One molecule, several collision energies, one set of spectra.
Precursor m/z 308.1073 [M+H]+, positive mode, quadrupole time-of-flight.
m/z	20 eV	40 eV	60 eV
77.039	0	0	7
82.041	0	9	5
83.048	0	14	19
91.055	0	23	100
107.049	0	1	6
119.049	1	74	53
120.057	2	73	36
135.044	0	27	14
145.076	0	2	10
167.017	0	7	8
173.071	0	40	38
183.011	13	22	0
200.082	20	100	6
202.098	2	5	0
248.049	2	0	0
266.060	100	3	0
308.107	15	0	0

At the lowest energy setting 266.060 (C11H12N3O3S+) is the base peak; at the highest, 91.055 (C7H7+) is.
Q: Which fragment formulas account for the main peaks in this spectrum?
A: 266.060 C11H12N3O3S+; 183.011 C8H7O3S+; 119.049 C8H7O+; 91.055 C7H7+
Q: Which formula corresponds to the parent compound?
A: C14H17N3O3S
Q: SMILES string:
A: CC(C)n1nccc1NS(=O)(=O)c1ccc2c(c1)CCO2
